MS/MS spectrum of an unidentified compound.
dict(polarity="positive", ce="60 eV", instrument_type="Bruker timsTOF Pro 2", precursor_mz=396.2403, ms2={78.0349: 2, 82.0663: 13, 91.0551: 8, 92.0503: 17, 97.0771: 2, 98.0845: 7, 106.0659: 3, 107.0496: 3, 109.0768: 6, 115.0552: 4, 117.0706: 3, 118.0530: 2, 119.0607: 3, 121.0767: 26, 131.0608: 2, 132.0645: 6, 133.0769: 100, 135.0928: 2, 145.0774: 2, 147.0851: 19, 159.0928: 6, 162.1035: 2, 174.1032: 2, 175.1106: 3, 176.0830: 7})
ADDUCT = [M+H]+
NEUTRAL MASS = 395.2321
PRECURSOR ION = C22H30N5O2+
FORMULA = C22H29N5O2
RDBE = 11
SMILES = COc1cccc2c1CCC2NC(=O)NCc1cccnc1N1CCN(C)CC1
